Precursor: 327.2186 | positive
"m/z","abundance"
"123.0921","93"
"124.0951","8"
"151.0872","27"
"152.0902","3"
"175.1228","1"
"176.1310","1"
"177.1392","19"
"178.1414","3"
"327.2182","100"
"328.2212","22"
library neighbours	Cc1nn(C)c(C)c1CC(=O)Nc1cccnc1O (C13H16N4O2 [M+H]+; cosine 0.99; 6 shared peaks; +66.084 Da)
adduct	[M+H]+
formula	C19H26N4O
fragments	177.1392 C11H17N2+; 151.0872 C8H11N2O+; 123.0921 C7H11N2+
smiles	Cc1nn(C)c(C)c1CC(=O)N1CC(C(C)C)Nc2ccccc21
name	1-[3-(propan-2-yl)-1,2,3,4-tetrahydroquinoxalin-1-yl]-2-(1,3,5-trimethyl-1H-pyrazol-4-yl)ethan-1-one
instrument	Bruker timsTOF Pro 2
collision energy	20 eV
ccs	181.9
